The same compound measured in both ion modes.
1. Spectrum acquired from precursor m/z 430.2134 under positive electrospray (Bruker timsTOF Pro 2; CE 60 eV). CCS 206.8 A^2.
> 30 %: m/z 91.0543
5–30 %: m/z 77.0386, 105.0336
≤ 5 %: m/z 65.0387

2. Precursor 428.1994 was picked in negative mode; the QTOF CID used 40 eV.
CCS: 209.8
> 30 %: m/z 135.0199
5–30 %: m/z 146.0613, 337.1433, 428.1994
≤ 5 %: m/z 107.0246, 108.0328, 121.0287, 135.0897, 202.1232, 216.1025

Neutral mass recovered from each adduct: 429.2061 from 430.2134 as [M+H]+; 429.2067 from 428.1994 as [M-H]-.
1. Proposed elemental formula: C26H27N3O3
2. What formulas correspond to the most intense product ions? from the [M-H]- precursor, 337.1433 C19H19N3O3-; 216.1025 C13H14NO2-; 146.0613 C9H8NO-; 135.0199 C6H3N2O2-; 108.0328 C5H4N2O-
3. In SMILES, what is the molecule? CC1(C(=O)Nc2ccc(=O)n(Cc3ccccc3)c2)CCCN(C(=O)c2ccccc2)C1
